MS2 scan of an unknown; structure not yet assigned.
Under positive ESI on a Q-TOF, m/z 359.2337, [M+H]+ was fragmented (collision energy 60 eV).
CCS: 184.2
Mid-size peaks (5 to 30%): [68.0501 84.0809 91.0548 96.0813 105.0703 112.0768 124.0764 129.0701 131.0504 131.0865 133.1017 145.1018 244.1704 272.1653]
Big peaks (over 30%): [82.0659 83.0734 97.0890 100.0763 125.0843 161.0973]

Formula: C21H30N2O3
Smiles: O=C(COc1ccc2c(c1)CCCC2)N1CCCC1CN1CCOCC1
